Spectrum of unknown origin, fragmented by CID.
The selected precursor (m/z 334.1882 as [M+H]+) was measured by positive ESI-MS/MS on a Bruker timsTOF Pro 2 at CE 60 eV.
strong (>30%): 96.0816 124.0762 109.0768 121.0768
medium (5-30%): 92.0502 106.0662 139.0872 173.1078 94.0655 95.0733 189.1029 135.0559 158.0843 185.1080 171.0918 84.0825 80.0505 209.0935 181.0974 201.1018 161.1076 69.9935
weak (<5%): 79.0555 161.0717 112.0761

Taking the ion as [M+H]+, the neutral mass is 334.1882 - 1.0073 = 333.1809 Da.
10 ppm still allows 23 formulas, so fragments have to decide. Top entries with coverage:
C16H23N5O3 +2.5 ppm, 97%
C11H21F2N9O -8.4 ppm, 95%
C21H23N3O -9.6 ppm, 92%
Candidate C16H23N5O3 preferred (+2.5 ppm, RDBE 8); candidates such as C11H21F2N9O achieve the same coverage only with more heteroatom kinds.
Interpretation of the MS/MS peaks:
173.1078 C11H13N2+, loss of C5H11N3O3
139.0872 C7H11N2O+, loss of C9H13N3O2
124.0762 C7H10NO+, loss of C9H14N4O2
121.0768 C7H9N2+, loss of C9H15N3O3
109.0768 C6H9N2+, loss of C10H15N3O3
106.0662 C7H8N+, loss of C9H16N4O3
96.0816 C6H10N+, loss of C10H14N4O3
94.0655 C6H8N+, loss of C10H16N4O3
92.0502 C6H6N+, loss of C10H18N4O3
Parts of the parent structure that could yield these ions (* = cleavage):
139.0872 *CN1CCC(C(=O)N*)CC1
124.0762 *CN1CCC(C(*)=O)CC1
109.0768 *Nc1ccc(C)cn1
96.0816 *CN1CCC(*)CC1
The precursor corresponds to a C16H23N5O3 species with structure c1cc(NC(=O)C2CCN(CCC(=O)NC(N)=O)CC2)ncc1C.
